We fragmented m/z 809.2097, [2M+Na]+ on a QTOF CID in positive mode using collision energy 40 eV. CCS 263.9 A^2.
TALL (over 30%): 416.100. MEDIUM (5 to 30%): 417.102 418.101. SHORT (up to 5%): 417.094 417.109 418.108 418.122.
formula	C16H19N5O5S
